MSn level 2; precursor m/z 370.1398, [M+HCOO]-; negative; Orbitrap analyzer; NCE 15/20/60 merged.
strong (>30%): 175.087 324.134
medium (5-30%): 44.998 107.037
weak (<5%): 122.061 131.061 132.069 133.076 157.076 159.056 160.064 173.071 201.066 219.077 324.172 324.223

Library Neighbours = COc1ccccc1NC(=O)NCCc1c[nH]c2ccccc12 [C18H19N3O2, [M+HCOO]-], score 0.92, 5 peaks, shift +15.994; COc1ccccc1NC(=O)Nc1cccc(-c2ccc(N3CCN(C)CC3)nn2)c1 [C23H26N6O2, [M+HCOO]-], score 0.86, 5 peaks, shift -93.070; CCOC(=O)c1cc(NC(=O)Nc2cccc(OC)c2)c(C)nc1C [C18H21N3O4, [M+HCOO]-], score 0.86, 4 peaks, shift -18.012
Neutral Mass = 325.1426
Candidate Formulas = C11H16FN9O2 (+1.5 ppm), C18H19N3O3 (-3.2 ppm), C9H21FN7O3P (-3.6 ppm); 19 CHNOPSFCl formulas within 5 ppm
Formula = C18H19N3O3
Smiles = COc1ccc(NC(=O)Nc2ccc3c(c2)CCN3C(C)=O)cc1
